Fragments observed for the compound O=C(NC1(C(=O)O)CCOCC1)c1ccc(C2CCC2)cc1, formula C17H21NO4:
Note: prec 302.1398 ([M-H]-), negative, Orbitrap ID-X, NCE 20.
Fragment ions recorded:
# Major, over 30%
302.1398
# Moderate, 5 to 30%
258.1498
# Minor, up to 5%
228.1390
